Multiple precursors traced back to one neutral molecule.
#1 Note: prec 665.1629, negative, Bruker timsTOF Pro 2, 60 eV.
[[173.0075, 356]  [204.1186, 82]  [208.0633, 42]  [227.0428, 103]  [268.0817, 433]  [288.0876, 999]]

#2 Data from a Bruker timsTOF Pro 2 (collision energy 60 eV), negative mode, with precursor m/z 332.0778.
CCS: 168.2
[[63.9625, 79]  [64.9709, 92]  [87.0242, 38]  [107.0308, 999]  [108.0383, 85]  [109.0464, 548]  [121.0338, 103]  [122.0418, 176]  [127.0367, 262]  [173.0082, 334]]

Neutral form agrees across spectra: 333.0851 from 665.1629 as [2M-H]-, 333.0851 from 332.0778 as [M-H]-.
Formula: C14H17F2NO4S
Fragments: from the [M-H]- precursor, 173.0082 C7H6FO2S-; 127.0367 C7H5F2-; 109.0464 C7H6F-; 108.0383 C7H5F-; 64.9709 HO2S-
Smiles: Cc1cc(S(=O)(=O)N2CCCCC2CC(=O)O)c(F)cc1F
